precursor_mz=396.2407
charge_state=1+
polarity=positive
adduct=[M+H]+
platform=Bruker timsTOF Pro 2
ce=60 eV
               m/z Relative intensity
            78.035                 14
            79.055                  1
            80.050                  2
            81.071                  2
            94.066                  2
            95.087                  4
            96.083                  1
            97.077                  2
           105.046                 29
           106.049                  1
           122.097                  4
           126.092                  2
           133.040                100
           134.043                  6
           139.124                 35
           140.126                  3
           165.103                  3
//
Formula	C22H29N5O2
Smiles	Cn1cc(C#N)cc1C(=O)N1CCCC(Cc2nc(C3CCCCCC3)no2)C1
